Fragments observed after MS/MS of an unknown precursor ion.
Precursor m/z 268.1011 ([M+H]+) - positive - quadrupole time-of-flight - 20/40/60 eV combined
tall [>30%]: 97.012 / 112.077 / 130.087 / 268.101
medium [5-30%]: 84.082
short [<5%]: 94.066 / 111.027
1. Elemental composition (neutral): C13H17NO3S
2. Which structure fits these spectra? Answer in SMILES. O=C(O)C1CCN(C(=O)CCc2cccs2)CC1
